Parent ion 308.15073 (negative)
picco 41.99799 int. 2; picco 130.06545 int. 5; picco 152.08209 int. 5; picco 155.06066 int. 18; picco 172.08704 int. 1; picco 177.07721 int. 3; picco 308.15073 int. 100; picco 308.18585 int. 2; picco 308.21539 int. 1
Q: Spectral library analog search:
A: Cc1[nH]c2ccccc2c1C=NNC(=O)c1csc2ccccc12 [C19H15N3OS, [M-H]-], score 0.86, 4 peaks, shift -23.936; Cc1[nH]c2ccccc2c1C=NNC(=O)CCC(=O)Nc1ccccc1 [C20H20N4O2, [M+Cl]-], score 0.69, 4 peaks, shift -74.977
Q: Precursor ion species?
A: [M-H]-
Q: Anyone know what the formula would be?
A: C17H19N5O
Q: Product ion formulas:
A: 177.07721 C8H9N4O-, 155.06066 C10H7N2-, 152.08209 C7H10N3O-, 130.06545 C9H8N-
Q: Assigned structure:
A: Cc1[nH]c2ccccc2c1C=NNC(=O)c1cc(C(C)C)[nH]n1
Q: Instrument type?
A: Orbitrap ID-X
Q: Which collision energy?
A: NCE 20
